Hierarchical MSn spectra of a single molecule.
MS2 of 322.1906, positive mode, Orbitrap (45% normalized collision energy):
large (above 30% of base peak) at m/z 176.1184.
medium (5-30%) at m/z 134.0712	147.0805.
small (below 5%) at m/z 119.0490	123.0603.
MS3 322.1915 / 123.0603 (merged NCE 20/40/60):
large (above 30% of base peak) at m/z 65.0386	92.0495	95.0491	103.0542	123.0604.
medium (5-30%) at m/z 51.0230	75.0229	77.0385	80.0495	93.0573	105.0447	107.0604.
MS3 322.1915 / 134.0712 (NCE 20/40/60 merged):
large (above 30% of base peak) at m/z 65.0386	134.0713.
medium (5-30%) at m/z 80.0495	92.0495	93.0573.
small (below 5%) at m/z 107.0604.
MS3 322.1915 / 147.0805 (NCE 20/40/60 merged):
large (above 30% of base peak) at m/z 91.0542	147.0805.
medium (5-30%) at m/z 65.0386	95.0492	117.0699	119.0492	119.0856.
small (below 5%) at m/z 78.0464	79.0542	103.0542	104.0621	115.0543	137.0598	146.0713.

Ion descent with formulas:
C20H24N3O+, minus C13H16O gives C7H8N3+
C20H24N3O+, minus C10H13N3 gives C10H11O+
State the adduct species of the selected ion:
[M+H]+
MolecularFormula:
C20H23N3O
Elucidated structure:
C=CCc1cccc(CNc2nc3ccccc3n2CCC)c1O
